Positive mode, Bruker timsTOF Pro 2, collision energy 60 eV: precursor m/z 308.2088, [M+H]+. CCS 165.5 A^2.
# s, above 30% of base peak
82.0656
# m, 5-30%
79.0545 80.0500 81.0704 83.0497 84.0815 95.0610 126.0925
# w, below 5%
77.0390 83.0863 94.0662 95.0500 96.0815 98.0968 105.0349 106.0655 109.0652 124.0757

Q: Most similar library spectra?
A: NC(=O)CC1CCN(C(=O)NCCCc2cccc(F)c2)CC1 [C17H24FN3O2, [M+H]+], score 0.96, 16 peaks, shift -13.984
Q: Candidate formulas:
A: C15H25N5O2 (+2.3 ppm), C13H30N3O3P (-3.1 ppm), C14H30ClN3O2 (-3.7 ppm), C12H29N5O2S (-8.7 ppm); 9 CHNOPSFCl formulas within 10 ppm
Q: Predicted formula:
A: C15H25N5O2
Q: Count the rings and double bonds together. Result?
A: 6
Q: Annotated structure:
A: NC(=O)CC1CCN(C(=O)NCCCc2cn[nH]c2C)CC1
